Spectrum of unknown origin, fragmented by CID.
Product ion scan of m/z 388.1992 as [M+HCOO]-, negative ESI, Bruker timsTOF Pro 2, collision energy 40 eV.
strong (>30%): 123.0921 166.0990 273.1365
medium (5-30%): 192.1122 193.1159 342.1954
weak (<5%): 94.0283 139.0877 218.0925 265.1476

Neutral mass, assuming [M+HCOO]-: 388.1992 - 44.9982 = 343.2010 Da.
At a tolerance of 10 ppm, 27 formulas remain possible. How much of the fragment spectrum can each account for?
C18H25N5O2 +0.5 ppm, 100%
C15H26FN5O3 -2.8 ppm, 99%
C16H30N3O3P -4.3 ppm, 99%
C17H30ClN3O2 -4.8 ppm, 97%
Fragment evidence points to C18H25N5O2; deviation +0.5 ppm, 9 rings plus double bonds.
With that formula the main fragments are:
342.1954 C18H24N5O2-, loss of formic acid from the adduct (CH2O2)
166.0990 C8H12N3O-, loss of C11H14N2O3
123.0921 C7H11N2-, loss of C12H15N3O4
Product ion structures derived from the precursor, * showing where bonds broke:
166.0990 *NC(=O)c1cnn(CC(C)C)c1
123.0921 *c1cnn(CC(C)C)c1
Formula C18H25N5O2 - structure CC(C)Cn1cc(C(=O)NCc2cccnc2N2CCOCC2)cn1.
